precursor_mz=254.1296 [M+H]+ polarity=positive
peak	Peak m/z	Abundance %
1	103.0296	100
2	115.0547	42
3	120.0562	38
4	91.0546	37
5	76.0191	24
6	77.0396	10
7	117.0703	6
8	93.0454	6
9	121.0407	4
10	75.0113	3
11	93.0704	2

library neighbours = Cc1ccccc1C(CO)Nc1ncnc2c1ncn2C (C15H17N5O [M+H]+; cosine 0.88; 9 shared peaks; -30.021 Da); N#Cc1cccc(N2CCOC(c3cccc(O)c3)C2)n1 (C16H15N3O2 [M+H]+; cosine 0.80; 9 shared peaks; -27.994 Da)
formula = C15H15N3O
fragments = 120.0562 C6H6N3+, 115.0547 C9H7+, 103.0296 C6H3N2+, 91.0546 C7H7+, 76.0191 C5H2N+
diagnostic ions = 77.0396 = phenyl
smiles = CC(CO)(Nc1ccc(C#N)cn1)c1ccccc1
instrument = Bruker timsTOF Pro 2
collision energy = 60 eV
ccs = 160.8
